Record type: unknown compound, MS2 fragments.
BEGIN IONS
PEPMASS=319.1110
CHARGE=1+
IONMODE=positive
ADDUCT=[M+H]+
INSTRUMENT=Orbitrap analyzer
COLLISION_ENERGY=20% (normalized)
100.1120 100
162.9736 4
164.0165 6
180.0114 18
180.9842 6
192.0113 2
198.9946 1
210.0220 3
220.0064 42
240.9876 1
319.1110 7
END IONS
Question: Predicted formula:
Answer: C16H18N2O3S
Question: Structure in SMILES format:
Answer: c1cccc2sc(=O)n(CC(=O)N3CCCCC3C)c(=O)c12
